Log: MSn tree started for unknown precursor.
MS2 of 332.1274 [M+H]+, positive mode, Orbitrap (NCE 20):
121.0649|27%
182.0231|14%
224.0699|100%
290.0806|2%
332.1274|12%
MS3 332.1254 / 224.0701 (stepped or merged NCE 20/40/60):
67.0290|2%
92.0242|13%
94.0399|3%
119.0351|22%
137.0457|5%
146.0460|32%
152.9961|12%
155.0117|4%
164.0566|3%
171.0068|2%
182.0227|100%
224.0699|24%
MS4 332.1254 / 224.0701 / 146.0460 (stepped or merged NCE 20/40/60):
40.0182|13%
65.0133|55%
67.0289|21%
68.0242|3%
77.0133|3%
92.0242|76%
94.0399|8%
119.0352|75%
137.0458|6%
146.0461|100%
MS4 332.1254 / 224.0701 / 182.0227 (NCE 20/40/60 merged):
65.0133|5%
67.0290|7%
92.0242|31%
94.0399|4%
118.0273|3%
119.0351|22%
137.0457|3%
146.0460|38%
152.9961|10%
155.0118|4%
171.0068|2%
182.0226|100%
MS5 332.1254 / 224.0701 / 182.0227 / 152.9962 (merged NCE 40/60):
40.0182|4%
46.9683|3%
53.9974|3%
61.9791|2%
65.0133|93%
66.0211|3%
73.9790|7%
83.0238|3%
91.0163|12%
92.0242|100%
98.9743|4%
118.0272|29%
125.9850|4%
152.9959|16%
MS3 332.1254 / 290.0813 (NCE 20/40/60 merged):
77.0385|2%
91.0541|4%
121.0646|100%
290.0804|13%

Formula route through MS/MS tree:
C16H19ClN5O+, minus C7H8O gives C9H11ClN5+, minus C3H7Cl gives C6H4N5+
C16H19ClN5O+, minus C7H8O gives C9H11ClN5+, minus C3H6 gives C6H5ClN5+, minus CH3N gives C5H2ClN4+
C16H19ClN5O+, minus C3H6 gives C13H13ClN5O+
1. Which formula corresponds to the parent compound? C16H18ClN5O
2. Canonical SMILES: COc1ccc(CNc2nc(Cl)nc3c2ncn3C(C)C)cc1
